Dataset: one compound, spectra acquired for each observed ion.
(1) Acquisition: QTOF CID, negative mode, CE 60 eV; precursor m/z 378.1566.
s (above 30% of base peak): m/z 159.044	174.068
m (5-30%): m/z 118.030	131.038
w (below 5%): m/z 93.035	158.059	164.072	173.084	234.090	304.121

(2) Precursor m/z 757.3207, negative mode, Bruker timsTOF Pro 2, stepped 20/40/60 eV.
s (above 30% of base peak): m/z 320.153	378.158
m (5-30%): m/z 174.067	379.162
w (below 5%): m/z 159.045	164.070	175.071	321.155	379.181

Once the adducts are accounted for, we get 379.1639 from 378.1566 as [M-H]-; 379.1640 from 757.3207 as [2M-H]-.
Question: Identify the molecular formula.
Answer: C20H21N5O3
Question: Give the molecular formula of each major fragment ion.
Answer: from the [2M-H]- precursor, 378.158 C20H20N5O3-, 320.153 C18H18N5O-, 174.067 C9H8N3O-
Question: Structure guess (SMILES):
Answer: CCNC(=O)c1cccc(NC(=O)COc2ccc(-c3ncnn3C)cc2)c1
